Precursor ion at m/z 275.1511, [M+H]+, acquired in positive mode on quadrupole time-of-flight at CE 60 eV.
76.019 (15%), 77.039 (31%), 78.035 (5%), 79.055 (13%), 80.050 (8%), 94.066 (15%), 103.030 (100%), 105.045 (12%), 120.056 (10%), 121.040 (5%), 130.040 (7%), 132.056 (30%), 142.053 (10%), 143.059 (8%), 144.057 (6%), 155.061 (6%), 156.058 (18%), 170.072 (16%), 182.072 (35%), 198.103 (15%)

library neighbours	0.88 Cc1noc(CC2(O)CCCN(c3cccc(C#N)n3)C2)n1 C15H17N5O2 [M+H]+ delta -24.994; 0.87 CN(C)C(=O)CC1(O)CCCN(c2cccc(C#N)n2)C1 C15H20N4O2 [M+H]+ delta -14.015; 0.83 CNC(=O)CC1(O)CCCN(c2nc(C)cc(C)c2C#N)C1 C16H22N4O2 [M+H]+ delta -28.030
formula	C14H18N4O2
precursor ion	C14H19N4O2+
smiles	C1CN(c2cccc(C#N)n2)CC(O)(CC(=O)NC)C1
